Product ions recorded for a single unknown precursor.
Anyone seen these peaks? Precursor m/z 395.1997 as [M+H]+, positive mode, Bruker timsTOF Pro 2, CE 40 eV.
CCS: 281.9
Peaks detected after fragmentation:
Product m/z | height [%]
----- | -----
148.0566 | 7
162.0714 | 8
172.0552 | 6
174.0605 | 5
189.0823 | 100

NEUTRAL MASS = 394.1917
PRECURSOR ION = C21H24FN6O+
FORMULA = C21H23FN6O
RDBE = 13
GROUPS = urea; benzene ring; piperidine; pyrazole; pyrimidine; aryl fluoride
SMILES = Cn1ccc(C(NC(=O)N2CCC(c3ccncn3)CC2)c2ccc(F)cc2)n1
